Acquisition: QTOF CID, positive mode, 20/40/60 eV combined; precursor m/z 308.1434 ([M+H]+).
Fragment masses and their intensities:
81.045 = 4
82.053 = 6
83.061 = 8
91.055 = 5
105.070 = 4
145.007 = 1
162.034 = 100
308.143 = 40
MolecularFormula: C15H21N3O2S
Any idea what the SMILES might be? c1(S(=O)(=O)NC(c2ccccc2)C(C)(C)C)cn(C)cn1
